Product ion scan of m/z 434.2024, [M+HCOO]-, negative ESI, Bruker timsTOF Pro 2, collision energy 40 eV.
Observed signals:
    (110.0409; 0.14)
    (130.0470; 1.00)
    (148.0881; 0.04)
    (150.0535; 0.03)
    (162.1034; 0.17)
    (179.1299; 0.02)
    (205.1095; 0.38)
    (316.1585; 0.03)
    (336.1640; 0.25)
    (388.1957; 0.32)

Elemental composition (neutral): C17H26F3N5O2
Exercise: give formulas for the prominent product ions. 388.1957 C17H25F3N5O2-, 336.1640 C16H20F2N5O-, 316.1585 C13H20F2N5O2-, 205.1095 C10H13N4O-, 162.1034 C9H12N3-, 148.0881 C8H10N3-, 130.0470 C6H6F2N-
What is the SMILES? COC1(C(F)(F)F)CCN(C(=O)NC2CCc3nnc(C(C)C)n3C2)CC1
